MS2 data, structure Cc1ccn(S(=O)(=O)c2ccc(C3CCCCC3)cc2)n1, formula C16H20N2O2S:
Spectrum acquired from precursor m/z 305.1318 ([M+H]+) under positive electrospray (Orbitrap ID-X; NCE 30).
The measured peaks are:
[91.054/11%; 105.070/3%; 117.070/4%; 131.086/2%; 177.127/22%; 187.123/100%; 223.079/35%; 305.132/2%]
